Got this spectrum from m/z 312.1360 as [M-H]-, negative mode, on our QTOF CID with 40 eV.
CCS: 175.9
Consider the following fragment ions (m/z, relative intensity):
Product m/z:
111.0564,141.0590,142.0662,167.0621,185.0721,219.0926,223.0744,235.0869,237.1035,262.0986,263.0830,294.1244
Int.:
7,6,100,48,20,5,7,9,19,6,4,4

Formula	C17H19N3O3
Smiles	COC1CC(C(N)=O)N(C(=O)c2ccc(-c3ccccc3)[nH]2)C1
